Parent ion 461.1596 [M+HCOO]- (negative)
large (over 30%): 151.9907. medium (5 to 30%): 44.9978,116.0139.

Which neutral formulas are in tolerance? C21H25ClN4O3 (-0.3 ppm), C15H28F3N4O2PS (-2.1 ppm), C19H24N6O3S (-4.0 ppm); 84 CHNOPSFCl formulas within 5 ppm
Which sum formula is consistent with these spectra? C21H25ClN4O3
Assigned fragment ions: 151.9907 C7H3ClNO-, 116.0139 C7H2NO-
Can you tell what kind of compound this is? Phenol ethers
Give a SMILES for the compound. CC1(C)C(NC(=O)c2cnn(CCO)c2)C(C)(C)C1Oc1ccc(C#N)c(Cl)c1
So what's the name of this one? Androgen receptor antagonist 1
Instrument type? Orbitrap ID-X
Energy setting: NCE 60%
